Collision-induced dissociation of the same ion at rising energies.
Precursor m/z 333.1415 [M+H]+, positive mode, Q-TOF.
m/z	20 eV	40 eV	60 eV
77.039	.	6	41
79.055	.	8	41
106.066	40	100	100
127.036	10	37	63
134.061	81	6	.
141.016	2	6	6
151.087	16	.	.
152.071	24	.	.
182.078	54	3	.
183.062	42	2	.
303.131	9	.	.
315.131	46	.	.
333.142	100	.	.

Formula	C18H18F2N2O2
Smiles	Cc1cnc(C(=O)NC2CCOC2c2ccc(F)c(F)c2)c(C)c1
